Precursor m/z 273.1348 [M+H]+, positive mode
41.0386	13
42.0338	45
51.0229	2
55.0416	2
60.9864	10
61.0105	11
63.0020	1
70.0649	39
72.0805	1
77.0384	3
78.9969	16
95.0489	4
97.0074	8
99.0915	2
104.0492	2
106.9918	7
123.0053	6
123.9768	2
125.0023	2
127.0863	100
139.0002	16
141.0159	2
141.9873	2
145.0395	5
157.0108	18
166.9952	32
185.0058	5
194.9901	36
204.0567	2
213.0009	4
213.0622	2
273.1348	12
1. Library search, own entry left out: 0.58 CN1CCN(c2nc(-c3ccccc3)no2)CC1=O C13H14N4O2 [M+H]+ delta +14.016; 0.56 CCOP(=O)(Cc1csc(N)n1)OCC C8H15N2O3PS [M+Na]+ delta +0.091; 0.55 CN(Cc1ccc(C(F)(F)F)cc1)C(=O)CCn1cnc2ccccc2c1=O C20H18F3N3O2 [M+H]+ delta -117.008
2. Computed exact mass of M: 272.1273
3. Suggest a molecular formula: C14H16N4O2
4. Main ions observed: 145.0395 C8H5N2O+, 127.0863 C6H11N2O+, 70.0649 C4H8N+, 42.0338 C2H4N+, 41.0386 C3H5+
5. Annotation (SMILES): CC1CN(c2nc(-c3ccccc3)no2)CC(=O)N1C
6. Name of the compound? 1,6-dimethyl-4-(3-phenyl-1,2,4-oxadiazol-5-yl)piperazin-2-one
7. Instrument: Orbitrap ID-X, MSn scans merged into one pseudo-MS2
8. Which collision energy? stepped or merged NCE 20/30/40/60
